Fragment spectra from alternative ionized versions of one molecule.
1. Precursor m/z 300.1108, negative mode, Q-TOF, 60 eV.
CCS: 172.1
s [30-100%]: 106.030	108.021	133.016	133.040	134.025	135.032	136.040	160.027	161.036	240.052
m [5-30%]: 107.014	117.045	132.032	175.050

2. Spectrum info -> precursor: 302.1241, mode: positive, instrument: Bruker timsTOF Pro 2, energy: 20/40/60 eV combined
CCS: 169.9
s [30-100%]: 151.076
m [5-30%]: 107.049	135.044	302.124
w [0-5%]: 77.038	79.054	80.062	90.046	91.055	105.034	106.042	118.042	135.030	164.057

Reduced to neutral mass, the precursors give 301.1181 from 300.1108 as [M-H]-, 301.1168 from 302.1241 as [M+H]+.
MolecularFormula: C14H15N5O3
Peak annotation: from the [M-H]- precursor, 240.052 C11H6N5O2-; 135.032 C5H3N4O-; 133.016 C5HN4O-; 132.032 C5H2N5-
Top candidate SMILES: COc1ccc(CNc2nc(=O)c3cn[nH]c3[nH]2)cc1OC
